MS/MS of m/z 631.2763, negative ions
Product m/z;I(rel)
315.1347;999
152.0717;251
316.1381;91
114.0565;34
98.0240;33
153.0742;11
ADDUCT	[2M-H]-
FORMULA	C17H20N2O4
SMILES	Cc1ccc(N2CC(C(=O)N3CCC(C(=O)O)C3)CC2=O)cc1
INSTRUMENT	Bruker timsTOF Pro 2
COLLISION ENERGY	20/40/60 eV combined
CCS	242.3
